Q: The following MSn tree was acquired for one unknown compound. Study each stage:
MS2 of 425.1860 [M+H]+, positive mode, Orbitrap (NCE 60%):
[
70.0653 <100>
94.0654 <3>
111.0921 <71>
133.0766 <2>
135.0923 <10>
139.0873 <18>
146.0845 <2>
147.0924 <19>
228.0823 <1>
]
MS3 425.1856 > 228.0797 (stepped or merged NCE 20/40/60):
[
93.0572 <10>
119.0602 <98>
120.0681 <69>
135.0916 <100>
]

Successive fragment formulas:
C19H29N4O5S+ -(C10H15NO3)-> C9H14N3O2S+
Q: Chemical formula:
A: C19H28N4O5S
Q: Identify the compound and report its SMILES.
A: CN1c2ccccc2N(CCNC(=O)C2CCCN2C(=O)OC(C)(C)C)S1(=O)=O
